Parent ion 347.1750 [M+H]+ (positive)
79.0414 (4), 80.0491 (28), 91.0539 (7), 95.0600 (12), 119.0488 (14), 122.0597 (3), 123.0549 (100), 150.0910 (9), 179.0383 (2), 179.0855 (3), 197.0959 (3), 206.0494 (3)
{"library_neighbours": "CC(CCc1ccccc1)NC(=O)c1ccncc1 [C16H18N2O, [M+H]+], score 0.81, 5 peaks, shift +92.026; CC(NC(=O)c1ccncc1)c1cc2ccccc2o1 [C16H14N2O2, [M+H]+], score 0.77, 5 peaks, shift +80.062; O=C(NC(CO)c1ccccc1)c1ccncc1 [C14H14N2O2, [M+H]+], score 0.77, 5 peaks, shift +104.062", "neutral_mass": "346.1681", "formula": "C22H22N2O2", "groups": "amide, benzene ring, pyridine", "smiles": "CCOc1ccc(C(Cc2ccccc2)NC(=O)c2ccncc2)cc1", "name": "N-[1-(4-ethoxyphenyl)-2-phenylethyl]isonicotinamide", "instrument": "Orbitrap ID-X", "collision_energy": "60% (normalized)"}
